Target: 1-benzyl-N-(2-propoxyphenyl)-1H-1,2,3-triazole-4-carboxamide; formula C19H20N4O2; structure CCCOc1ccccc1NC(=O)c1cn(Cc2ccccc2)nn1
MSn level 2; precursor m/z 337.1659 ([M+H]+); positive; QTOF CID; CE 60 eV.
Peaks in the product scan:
(65.039,5) = C5H5+ | (77.039,3) = C6H5+ | (91.054,100) = C7H7+ | (103.054,7) = C8H7+ | (104.050,3) = C7H6N+ | (120.045,6) = C7H6NO+ | (130.066,4) = C9H8N+ | (161.071,2)
CCS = 183.7
